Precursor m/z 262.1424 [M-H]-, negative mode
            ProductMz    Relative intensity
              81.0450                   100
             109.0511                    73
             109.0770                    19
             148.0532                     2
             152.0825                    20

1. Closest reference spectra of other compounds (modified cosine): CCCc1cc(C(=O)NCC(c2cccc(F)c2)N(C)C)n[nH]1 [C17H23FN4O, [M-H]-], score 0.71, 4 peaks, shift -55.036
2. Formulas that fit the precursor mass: C11H17N7O (+0.8 ppm), C6H17F4N7 (+5.8 ppm), C13H23F2NS (-8.6 ppm); 12 CHNOPSFCl formulas within 10 ppm
3. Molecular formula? C11H17N7O
4. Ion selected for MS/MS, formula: C11H16N7O-
5. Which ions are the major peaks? 152.0825 C7H10N3O-, 109.0770 C6H9N2-, 109.0511 C4H5N4-
6. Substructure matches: amide; pyrazole
7. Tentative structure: CC(C)n1ccc(C(=O)NC(C)(C)c2nnn[nH]2)n1
8. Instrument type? Bruker timsTOF Pro 2
9. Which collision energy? 40 eV
10. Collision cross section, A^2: 171.8
